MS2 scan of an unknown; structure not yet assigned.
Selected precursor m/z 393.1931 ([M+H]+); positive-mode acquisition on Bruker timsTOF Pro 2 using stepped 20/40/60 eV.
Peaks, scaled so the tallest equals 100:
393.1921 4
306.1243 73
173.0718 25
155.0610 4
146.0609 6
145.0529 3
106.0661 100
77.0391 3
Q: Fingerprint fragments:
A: 77.0391 = phenyl
Q: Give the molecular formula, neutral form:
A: C22H24N4O3
Q: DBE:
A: 13
Q: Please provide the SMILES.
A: Cn1nc(CC(=O)Nc2ccc(CN3CCOCC3)cc2)c2ccccc2c1=O
Q: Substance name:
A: 2-(3-methyl-4-oxo-3,4-dihydrophthalazin-1-yl)-N-{4-[(morpholin-4-yl)methyl]phenyl}acetamide
